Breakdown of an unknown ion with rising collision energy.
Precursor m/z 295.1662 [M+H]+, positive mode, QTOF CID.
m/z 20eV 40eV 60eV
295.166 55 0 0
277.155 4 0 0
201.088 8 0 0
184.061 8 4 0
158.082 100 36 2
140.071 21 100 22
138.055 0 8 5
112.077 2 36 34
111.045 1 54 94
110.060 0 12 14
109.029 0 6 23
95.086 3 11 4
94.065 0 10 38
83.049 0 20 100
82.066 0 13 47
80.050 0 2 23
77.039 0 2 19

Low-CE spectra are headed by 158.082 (C7H12NO3+); high-CE spectra are headed by 83.049 (C5H7O+).
{"fragments": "158.082 C7H12NO3+; 140.071 C7H10NO2+; 112.077 C6H10NO+; 111.045 C6H7O2+; 110.060 C6H8NO+; 109.029 C6H5O2+; 95.086 C7H11+; 94.065 C6H8N+", "formula": "C15H22N2O4", "smiles": "O=C(NC1CC2(CCC2)C1)N1CC2COCC2(C(=O)O)C1"}
